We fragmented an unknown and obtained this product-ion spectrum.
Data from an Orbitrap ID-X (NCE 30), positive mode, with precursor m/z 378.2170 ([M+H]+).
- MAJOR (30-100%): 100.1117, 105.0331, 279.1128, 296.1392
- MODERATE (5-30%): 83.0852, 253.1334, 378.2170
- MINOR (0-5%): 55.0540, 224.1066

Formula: C23H27N3O2. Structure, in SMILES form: c1cc(NC(=O)NC2CCCCC2)cc2c1CCN(C(=O)c1ccccc1)C2.
